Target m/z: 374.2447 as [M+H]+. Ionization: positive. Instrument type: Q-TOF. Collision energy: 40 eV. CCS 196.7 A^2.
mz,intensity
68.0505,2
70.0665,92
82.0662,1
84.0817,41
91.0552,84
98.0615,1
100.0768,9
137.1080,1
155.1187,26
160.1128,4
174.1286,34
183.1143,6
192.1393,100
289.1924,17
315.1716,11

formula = C21H31N3O3
smiles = CC(C)NC(=O)N1CCCC1C(=O)N1CCC(OCc2ccccc2)CC1
